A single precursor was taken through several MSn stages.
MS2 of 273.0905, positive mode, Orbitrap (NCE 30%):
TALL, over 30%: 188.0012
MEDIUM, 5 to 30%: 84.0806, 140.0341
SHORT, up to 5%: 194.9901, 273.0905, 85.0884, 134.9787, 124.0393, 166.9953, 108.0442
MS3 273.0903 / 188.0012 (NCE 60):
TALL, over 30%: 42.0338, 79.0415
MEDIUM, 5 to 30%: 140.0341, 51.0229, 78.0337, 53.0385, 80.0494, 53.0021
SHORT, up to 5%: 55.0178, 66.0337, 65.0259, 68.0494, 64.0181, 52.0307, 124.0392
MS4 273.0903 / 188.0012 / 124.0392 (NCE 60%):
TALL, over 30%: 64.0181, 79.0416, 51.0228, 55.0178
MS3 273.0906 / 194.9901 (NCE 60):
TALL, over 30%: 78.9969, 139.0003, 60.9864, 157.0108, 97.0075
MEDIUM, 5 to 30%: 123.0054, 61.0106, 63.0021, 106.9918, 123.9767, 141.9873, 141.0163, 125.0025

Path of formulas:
C11H17N2O4S+, minus C5H11N gives C6H6NO4S+, minus O2S gives C6H6NO2+
{"adduct": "[M+H]+", "formula": "C11H16N2O4S", "smiles": "C1CCN(S(=O)(=O)c2cc(C(=O)O)n(C)c2)CC1", "name": "1-methyl-4-(piperidine-1-sulfonyl)-1H-pyrrole-2-carboxylic acid"}
